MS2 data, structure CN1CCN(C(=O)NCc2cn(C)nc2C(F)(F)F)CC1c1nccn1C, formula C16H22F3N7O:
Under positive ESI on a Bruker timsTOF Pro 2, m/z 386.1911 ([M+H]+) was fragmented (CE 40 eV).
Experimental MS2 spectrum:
strong (>30%): 83.061 [C4H7N2+] 98.084 [C5H10N2+] 99.092 [C5H11N2+] 141.090 163.048 [C6H6F3N2+]
medium (5-30%): 97.077 [C5H9N2+] 154.098 [C7H12N3O+] 181.145 [C9H17N4+] 244.119 [C12H14N5O+] 259.117 [C11H14F3N4+] 261.133 304.139 [C12H17F3N5O+]
weak (<5%): 70.066 [C4H8N+] 85.077 [C4H9N2+] 111.056 [C5H7N2O+] 221.121
